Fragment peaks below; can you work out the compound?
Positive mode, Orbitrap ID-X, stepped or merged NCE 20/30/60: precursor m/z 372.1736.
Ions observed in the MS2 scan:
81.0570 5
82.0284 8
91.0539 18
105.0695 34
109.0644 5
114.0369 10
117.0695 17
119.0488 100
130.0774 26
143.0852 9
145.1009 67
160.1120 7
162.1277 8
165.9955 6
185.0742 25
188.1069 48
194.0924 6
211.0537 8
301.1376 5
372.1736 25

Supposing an [M+H]+ ion, M works out to 372.1736 - 1.0073 = 371.1663 Da.
Formula: C20H25N3O2S, -1.1 ppm, RDBE 10 (one of 33 candidates at 5 ppm).
Reading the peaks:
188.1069 C12H14NO+, loss of C8H12N2OS
185.0742 C8H13N2OS+, loss of C12H13NO
145.1009 C11H13+, loss of C9H13N3O2S
130.0774 C10H10+, loss of C10H16N3O2S
117.0695 C9H9+, loss of C11H17N3O2S
105.0695 C8H9+, loss of C12H17N3O2S
91.0539 C7H7+, loss of C13H19N3O2S; benzyl/tropylium
Structural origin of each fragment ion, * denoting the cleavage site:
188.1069 *C(=O)N1CCCC1c1cccc(C)c1
185.0742 *Nc1cc(C(=O)NCC)sc1C
145.1009 *CCCC(*)c1cccc(C)c1
130.0774 *CCC(*)c1cccc(C)c1
Taken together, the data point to C1(c2cccc(C)c2)CCCN1C(=O)Nc1cc(C(=O)NCC)sc1C (C20H25N3O2S).
